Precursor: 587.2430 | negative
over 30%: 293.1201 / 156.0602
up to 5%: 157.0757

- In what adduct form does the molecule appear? [2M-H]-
- What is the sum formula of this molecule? C12H18N6OS
- Which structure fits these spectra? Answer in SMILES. CCn1cc(NC(=O)Nc2nnc(C(C)(C)C)s2)cn1
- MS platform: Bruker timsTOF Pro 2
- CE: 40 eV
- CCS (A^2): 258.5
